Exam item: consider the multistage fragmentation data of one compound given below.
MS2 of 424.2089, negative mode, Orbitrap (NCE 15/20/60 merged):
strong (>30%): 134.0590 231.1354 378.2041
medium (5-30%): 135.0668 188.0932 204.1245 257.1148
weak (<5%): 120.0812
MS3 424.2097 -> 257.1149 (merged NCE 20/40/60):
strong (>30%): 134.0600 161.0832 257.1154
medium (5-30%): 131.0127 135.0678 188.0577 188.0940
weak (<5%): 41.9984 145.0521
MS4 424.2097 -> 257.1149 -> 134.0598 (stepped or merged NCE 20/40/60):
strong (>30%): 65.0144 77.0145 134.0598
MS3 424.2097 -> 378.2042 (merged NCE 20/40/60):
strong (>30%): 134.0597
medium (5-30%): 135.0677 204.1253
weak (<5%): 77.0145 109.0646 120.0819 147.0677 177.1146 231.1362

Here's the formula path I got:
C21H26N7O3- -(C9H13NO2)-> C12H13N6O- -(C6H7N2O)-> C6H6N4-
C21H26N7O3- -(CH2O2)-> C20H24N7O-
How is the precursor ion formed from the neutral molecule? [M+HCOO]-
Which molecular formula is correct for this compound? C20H25N7O
Compound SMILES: CCc1ccc(NC(=O)N2CCN(c3cnn4c(CC)nnc4c3)CC2)cc1
State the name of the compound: 4-{3-ETHYL-[1,2,4]TRIAZOLO[4,3-B]PYRIDAZIN-7-YL}-N-(4-ETHYLPHENYL)PIPERAZINE-1-CARBOXAMIDE
